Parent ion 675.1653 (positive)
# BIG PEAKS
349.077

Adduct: [2M+Na]+
Neutral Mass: 326.0878
Formula: C15H13F3N2O3
Instrument: Bruker timsTOF Pro 2
Collision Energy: 40 eV
Ccs: 237.9
